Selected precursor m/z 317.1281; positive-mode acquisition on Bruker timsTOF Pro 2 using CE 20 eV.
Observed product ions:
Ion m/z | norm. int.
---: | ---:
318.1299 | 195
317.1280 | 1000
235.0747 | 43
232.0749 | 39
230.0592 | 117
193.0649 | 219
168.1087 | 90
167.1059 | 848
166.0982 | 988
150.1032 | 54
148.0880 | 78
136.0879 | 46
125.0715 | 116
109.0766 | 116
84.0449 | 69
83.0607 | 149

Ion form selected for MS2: [M+H]+. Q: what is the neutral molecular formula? C12H20N4O4S. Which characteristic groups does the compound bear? sulfonamide, morpholine, pyrazole. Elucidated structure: Cn1cc(C2CN(S(=O)(=O)N3CCOCC3)CCO2)cn1.
